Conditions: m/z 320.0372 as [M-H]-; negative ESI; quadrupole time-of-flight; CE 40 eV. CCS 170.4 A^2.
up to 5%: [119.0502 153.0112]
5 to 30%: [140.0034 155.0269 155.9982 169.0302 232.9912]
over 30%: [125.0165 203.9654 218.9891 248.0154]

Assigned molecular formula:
C12H16ClNO5S
Present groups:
carboxylic acid, methoxy, sulfonamide, benzene ring, aryl chloride
Q: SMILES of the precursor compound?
COc1cc(C)c(S(=O)(=O)N(C)C(C)C(=O)O)cc1Cl
